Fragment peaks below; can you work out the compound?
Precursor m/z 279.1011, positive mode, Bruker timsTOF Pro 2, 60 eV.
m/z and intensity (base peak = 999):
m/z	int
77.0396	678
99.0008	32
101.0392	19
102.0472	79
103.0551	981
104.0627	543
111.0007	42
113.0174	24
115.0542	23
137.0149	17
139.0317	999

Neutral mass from [M+H]+: 279.1011 - 1.0073 = 278.0938 Da.
Candidates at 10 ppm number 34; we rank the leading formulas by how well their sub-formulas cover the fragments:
C13H15ClN4O +1.4 ppm, 100%
C8H12F2N6O3 -0.3 ppm, 99%
C12H15N4O2P +2.0 ppm, 99%
C11H11FN6O2 +3.9 ppm, 99%
C8H15FN6O2S -8.3 ppm, 99%
Most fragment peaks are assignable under C13H15ClN4O, so it is kept (+1.4 ppm, RDBE 8).
Fragment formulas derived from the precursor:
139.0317 C8H8Cl+, loss of C5H8N4O
111.0007 C6H4Cl+, loss of C7H12N4O
104.0627 C8H8+, loss of C5H8ClN4O
103.0551 C8H7+, loss of C5H9ClN4O
102.0472 C8H6+, loss of C5H10ClN4O
77.0396 C6H5+, loss of C7H11ClN4O; phenyl
Structural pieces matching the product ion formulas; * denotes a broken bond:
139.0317 *Cc1ccc(Cl)cc1C
111.0007 *c1ccc(Cl)cc1*
104.0627 *Cc1ccc(*)cc1C
103.0551 *Cc1ccc(*)cc1C
Final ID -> Cc1cc(Cl)ccc1Cn1cc(C(=O)N(C)C)nn1 | C13H15ClN4O
